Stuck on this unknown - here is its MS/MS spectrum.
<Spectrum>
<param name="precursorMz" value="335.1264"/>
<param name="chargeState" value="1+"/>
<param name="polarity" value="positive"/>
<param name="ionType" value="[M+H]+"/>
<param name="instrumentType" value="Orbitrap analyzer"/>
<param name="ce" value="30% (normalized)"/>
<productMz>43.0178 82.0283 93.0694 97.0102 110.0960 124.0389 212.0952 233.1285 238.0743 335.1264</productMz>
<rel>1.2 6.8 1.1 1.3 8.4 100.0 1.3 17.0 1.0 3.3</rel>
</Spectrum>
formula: C16H19ClN4O2
groups: amide; piperidine; pyrrolidine; pyrazole; aryl chloride
smiles: C1(n2cc(Cl)cn2)CC2CCC(C1)N2C(=O)c1c(C)noc1C
